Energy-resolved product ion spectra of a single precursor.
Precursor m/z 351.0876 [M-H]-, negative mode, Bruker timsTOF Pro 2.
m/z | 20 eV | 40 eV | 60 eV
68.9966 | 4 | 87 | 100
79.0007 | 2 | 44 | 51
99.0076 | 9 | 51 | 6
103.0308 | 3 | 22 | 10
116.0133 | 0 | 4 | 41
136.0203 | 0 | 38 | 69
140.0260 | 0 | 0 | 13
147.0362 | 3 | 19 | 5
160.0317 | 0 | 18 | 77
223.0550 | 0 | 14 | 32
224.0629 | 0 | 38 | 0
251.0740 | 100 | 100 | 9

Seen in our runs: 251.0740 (C14H8FN4-) tops the low-energy scan, 68.9966 (CF3-) tops the high-energy scan.
Peak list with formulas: 251.0740 C14H8FN4-; 160.0317 C8H3FN3-; 147.0362 C8H4FN2-; 136.0203 C7H3FNO-; 99.0076 C2H2F3O-; 79.0007 C2HF2O-; 68.9966 CF3-
Which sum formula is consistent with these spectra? C16H12F4N4O
Annotated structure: Fc1ccc2c(NCc3cccnc3OCC(F)(F)F)ncnc2c1
